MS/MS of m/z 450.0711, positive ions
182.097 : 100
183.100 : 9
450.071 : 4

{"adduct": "[M+H]+", "formula": "C20H20ClN3O3S2", "fragments": "182.097 C13H12N+", "smiles": "C1CN(C(=O)CN(C)S(=O)(=O)c2ccc(Cl)s2)CC=C1c1c[nH]c2ccccc12", "instrument": "Bruker timsTOF Pro 2", "collision_energy": "20 eV", "ccs": "208.4"}
